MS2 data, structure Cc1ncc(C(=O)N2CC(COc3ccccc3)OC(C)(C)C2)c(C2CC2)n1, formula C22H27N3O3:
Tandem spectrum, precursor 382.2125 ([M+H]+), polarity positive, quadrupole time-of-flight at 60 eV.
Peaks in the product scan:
77.039 30
92.050 49
94.066 36
120.045 25
122.061 32
133.077 100
134.080 62
161.072 58
CCS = 189.0
